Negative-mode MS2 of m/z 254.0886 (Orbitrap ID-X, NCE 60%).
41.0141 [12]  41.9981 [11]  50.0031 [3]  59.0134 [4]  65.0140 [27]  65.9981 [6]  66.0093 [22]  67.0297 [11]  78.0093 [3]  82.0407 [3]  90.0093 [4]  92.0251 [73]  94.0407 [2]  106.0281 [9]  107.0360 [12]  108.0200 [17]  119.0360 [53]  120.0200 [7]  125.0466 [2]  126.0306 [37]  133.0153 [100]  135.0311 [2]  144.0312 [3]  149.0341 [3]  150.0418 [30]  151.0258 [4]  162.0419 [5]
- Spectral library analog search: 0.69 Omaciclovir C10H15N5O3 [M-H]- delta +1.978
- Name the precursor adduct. [M-H]-
- Neutral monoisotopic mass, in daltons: 255.0968
- Which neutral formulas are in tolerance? C11H20Cl2FN (+0.8 ppm), C8H17NO8 (+1.8 ppm), C9H13N5O4 (-3.4 ppm), C9H16ClF2N3O (+3.5 ppm), C8H16F2N3O2P (+4.1 ppm); 8 CHNOPSFCl formulas within 5 ppm
- Assigned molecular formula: C9H13N5O4
- Identify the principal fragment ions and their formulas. 150.0418 C5H4N5O-, 133.0153 C5HN4O-, 119.0360 C5H3N4-, 107.0360 C4H3N4-, 41.9981 CNO-
- Class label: Imidazopyrimidines / Purines and purine derivatives
- From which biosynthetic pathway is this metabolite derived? Alkaloids / Pseudoalkaloids
- Record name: Ganciclovir
- Canonical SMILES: C(OC(CO)CO)n1cnc2c(=O)nc(N)[nH]c21
